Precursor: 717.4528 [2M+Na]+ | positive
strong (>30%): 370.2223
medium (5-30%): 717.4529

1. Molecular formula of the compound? C18H29N5O2
2. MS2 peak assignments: 370.2223 C18H29N5NaO2+
3. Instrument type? Bruker timsTOF Pro 2
4. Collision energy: 20/40/60 eV combined
5. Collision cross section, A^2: 274.0
